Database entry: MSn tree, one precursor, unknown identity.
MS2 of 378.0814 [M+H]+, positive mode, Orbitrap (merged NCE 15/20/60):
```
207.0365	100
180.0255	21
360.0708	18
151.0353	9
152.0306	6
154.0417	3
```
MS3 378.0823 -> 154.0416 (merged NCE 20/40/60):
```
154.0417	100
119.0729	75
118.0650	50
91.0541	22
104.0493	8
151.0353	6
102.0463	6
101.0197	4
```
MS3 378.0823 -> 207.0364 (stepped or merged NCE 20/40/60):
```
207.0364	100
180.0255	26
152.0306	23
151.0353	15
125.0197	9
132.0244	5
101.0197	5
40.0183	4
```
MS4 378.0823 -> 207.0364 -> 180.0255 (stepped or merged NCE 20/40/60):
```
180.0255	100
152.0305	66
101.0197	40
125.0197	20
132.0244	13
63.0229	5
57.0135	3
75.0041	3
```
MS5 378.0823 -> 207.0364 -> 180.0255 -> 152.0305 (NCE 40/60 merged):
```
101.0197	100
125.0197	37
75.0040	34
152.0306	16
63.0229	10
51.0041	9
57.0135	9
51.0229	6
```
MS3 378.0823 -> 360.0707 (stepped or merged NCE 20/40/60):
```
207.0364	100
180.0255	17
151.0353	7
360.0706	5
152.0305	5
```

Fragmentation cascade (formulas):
C18H15ClF2N3O2+ -(C10H6F2N2O2)-> C8H9ClN+
C18H15ClF2N3O2+ -(C8H10ClNO)-> C10H5F2N2O+ -(CHN)-> C9H4F2NO+ -(CO)-> C8H4F2N+
C18H15ClF2N3O2+ -(H2O)-> C18H13ClF2N3O+
formula: C18H14ClF2N3O2
smiles: O=C(NCC(O)c1cccc(Cl)c1)c1cn[nH]c1-c1c(F)cccc1F
